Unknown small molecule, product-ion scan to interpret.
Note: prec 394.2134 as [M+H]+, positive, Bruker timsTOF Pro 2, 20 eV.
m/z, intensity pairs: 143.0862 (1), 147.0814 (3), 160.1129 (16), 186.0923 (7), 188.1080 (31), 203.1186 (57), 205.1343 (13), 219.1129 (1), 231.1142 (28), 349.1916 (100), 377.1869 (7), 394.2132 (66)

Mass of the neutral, [M+H]+ basis: 394.2134 - 1.0073 = 393.2061 Da
Entry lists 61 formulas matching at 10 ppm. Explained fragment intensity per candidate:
C16H27N9OS +0.5 ppm, 100%
C20H28FN3O4 -0.7 ppm, 100%
C23H27N3O3 +2.2 ppm, 100%
Rather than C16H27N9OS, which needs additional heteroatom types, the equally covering C23H27N3O3 is selected (+2.2 ppm, RDBE 12).
Top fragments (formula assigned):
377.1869 C23H25N2O3+, loss of ammonia (H3N)
349.1916 C22H25N2O2+, loss of formamide (or NH3 + CO) (CH3NO)
231.1142 C13H15N2O2+, loss of C10H13NO
205.1343 C12H17N2O+, loss of C11H11NO2
203.1186 C12H15N2O+, loss of C11H13NO2
188.1080 C12H14NO+, loss of C11H14N2O2
160.1129 C11H14N+, loss of C12H14N2O3
Parts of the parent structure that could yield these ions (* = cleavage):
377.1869 *C(=O)C1(c2ccccc2)CCN(C(=O)NCC2CCOc3ccccc32)CC1
349.1916 *C1(c2ccccc2)CCN(C(=O)NCC2CCOc3ccccc32)CC1
231.1142 *C(=O)N1CCC(C(N)=O)(c2ccccc2)CC1
205.1343 *N1CCC(C(N)=O)(c2ccccc2)CC1
It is N1-[(3,4-dihydro-2H-1-benzopyran-4-yl)methyl]-4-phenylpiperidine-1,4-dicarboxamide, C23H27N3O3; SMILES string C1CN(C(=O)NCC2CCOc3ccccc32)CCC1(C(N)=O)c1ccccc1.
